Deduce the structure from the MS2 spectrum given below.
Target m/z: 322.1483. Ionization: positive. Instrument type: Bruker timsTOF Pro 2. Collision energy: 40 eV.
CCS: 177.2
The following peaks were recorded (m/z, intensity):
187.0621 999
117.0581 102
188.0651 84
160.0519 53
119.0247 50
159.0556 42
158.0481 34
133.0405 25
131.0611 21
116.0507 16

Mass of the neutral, [M+H]+ basis: 322.1483 - 1.0073 = 321.1410 Da
Candidates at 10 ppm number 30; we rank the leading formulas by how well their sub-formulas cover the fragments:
C15H17F2N5O +2.8 ppm, 100%
C14H19N5O4 -8.3 ppm, 100%
C12H18F3N5O2 -0.7 ppm, 97%
C13H22F2N3O2P -2.3 ppm, 97%
C15H17F2N5O or C14H19N5O4? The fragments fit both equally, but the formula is C15H17F2N5O (+2.8 ppm, RDBE 9).
Observed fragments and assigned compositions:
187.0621 C9H7N4O+, loss of C6H11F2N
160.0519 C8H6N3O+, loss of C7H12F2N2
159.0556 C9H7N2O+, loss of C6H11F2N3
119.0247 C6H3N2O+, loss of C9H15F2N3
Name: 4,4-difluoro-3-methyl-N-[6-(1H-pyrazol-1-yl)pyridin-3-yl]piperidine-1-carboxamide; Formula: C15H17F2N5O; SMILES: CC1CN(C(=O)Nc2ccc(-n3cccn3)nc2)CCC1(F)F
